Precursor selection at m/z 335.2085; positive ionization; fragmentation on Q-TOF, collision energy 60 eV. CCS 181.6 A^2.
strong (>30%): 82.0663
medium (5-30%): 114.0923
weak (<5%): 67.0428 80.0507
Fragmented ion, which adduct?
[M+H]+
Exact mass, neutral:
334.2005
Which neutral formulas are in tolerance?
C14H27FN4O4 (-1.2 ppm), C17H26N4O3 (+2.2 ppm), C17H26F4N2 (-5.9 ppm), C16H30O7 (+6.2 ppm); 20 CHNOPSFCl formulas within 10 ppm
Formula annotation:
C17H26N4O3
Fragment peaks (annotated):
114.0923 C6H12NO+; 82.0663 C5H8N+; 80.0507 C5H6N+
Annotated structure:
COc1ccnc(N2CCN(C(=O)C3CC(OC)CN3C)CC2)c1
